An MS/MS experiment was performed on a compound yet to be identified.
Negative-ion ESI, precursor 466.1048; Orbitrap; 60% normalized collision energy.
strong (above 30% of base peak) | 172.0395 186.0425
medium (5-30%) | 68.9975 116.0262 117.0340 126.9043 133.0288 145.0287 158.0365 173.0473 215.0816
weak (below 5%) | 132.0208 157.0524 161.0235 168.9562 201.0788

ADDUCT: [M-H]-
FORMULA: C21H20F3N3O4S
SMILES: c1(-c2ccc(OCC)cc2)ccc(=O)n(CCNS(=O)(=O)c2ccccc2C(F)(F)F)n1
